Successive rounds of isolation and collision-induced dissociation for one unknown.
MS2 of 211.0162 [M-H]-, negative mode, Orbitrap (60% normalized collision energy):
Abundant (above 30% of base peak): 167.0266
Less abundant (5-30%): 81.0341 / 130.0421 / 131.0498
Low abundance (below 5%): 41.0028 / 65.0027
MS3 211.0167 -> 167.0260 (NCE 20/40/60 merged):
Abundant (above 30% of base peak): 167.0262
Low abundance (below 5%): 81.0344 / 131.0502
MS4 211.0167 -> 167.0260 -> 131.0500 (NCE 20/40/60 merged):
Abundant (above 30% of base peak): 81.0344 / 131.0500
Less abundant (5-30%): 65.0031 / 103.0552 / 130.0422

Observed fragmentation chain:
C10H8ClO3- -(CO2)-> C9H8ClO- -(ClH)-> C9H7O-
Formula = C10H9ClO3
Smiles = c1cc(Cl)cc2c1OCC(C(=O)O)C2
